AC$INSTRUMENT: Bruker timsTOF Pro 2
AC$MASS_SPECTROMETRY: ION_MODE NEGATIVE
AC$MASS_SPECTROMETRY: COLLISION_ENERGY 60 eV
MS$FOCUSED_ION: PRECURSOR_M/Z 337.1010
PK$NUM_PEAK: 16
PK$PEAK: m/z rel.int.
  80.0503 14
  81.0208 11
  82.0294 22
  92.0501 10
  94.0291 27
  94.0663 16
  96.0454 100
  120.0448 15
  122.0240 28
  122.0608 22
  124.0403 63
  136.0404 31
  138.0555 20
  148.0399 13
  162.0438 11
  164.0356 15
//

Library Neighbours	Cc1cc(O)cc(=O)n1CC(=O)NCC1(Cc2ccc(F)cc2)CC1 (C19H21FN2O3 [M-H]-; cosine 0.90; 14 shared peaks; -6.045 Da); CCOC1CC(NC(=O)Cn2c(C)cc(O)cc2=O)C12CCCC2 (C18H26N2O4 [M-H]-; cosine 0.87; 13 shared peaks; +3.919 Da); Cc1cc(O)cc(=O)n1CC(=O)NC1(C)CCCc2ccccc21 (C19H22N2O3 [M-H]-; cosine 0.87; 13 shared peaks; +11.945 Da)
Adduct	[M-H]-
Formula	C16H16F2N2O4
Precursor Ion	C16H15F2N2O4-
Rdbe	9
Smiles	Cc1cc(O)cc(=O)n1CC(=O)NCc1cccc(OC(F)F)c1
